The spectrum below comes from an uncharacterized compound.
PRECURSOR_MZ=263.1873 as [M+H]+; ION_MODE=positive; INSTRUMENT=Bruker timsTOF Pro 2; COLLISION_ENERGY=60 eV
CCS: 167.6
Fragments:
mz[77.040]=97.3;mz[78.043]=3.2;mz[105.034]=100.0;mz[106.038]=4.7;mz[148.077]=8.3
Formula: C14H22N4O
Smiles: CC(CC)NC(N)=NCCNC(=O)c1ccccc1
Name: N-[2-({amino[(butan-2-yl)amino]methylidene}amino)ethyl]benzamide
